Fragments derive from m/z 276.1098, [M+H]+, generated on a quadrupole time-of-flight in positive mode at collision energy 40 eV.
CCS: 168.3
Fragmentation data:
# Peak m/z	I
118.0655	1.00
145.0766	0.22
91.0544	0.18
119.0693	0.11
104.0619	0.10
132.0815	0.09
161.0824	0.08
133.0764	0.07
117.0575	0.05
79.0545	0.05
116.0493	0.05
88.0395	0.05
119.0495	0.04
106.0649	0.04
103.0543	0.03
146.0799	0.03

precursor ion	C12H14N5O3+
formula	C12H13N5O3
groups	carboxylic acid, amide, benzene ring
smiles	Cc1ccc(-c2nnn(CC(=O)NCC(=O)O)n2)cc1
